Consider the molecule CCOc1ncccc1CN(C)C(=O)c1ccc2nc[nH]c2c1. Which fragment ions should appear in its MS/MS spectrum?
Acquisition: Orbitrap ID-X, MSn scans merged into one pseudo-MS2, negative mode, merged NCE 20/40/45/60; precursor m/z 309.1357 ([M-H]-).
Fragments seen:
strong (>30%): 117.046 172.051 174.067 309.136
medium (5-30%): 41.014 116.038 142.041 145.041 202.098
weak (<5%): 41.998 115.030 129.046 145.077 170.036 171.044
